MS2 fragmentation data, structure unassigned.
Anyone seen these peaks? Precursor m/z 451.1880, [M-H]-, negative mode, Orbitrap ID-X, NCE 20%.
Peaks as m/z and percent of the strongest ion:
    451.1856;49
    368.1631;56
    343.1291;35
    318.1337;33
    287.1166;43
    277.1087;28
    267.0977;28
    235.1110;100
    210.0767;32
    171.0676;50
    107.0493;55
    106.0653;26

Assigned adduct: [M-H]-. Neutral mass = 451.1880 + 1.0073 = 452.1953 Da.
For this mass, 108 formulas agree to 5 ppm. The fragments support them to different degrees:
C16H30F2N8OS2 +0.2 ppm, 94%
C26H24N6O2 -1.8 ppm, 100%
C17H26FN10O2P -2.0 ppm, 100%
Result: C26H24N6O2 (-1.8 ppm, RDBE 18). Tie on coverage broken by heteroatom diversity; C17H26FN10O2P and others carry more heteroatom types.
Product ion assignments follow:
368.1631 C25H22NO2-, loss of CHN5
343.1291 C19H15N6O-, loss of C7H8O
318.1337 C18H16N5O-, loss of C8H7NO
287.1166 C19H15N2O-, loss of C7H8N4O
267.0977 C13H11N6O-, loss of C13H12O
235.1110 C17H15O-, loss of C9H8N6O
210.0767 C11H8N5-, loss of C15H15NO2
107.0493 C7H7O-, loss of C19H16N6O
106.0653 C7H8N-, loss of C19H15N5O2
Substructure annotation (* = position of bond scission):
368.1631 *C(C)=C(C(=O)Nc1ccccc1C)C(*)c1ccccc1OCc1ccccc1
343.1291 *c1ccccc1C1C(C(=O)Nc2ccccc2C)=C(C)Nc2nnnn21
318.1337 *C1=C(C)Nc2nnnn2C1c1ccccc1OCc1ccccc1
267.0977 *C1C(C(=O)Nc2ccccc2C)=C(C)Nc2nnnn21
The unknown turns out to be 7-[2-(benzyloxy)phenyl]-5-methyl-N-(2-methylphenyl)-4,7-dihydrotetraazolo[1,5-a]pyrimidine-6-carboxamide; its formula is C26H24N6O2 and its SMILES is n1nnc2n1C(c1ccccc1OCc1ccccc1)C(C(=O)Nc1ccccc1C)=C(C)N2.
